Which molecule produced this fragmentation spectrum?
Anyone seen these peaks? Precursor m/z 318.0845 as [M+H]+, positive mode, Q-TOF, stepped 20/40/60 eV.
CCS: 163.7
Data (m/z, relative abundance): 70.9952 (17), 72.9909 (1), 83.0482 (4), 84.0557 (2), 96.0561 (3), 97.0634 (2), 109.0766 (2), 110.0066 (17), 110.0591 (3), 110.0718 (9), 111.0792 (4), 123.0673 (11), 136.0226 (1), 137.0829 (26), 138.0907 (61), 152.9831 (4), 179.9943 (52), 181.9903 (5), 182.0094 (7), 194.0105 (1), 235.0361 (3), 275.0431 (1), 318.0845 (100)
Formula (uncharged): C14H15N5S2
Structure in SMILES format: Cc1nnc2n1CCN(Cc1csc(-c3ccsc3)n1)C2
Identify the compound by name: 4-({3-methyl-5H,6H,7H,8H-[1,2,4]triazolo[4,3-a]pyrazin-7-yl}methyl)-2-(thiophen-3-yl)-1,3-thiazole
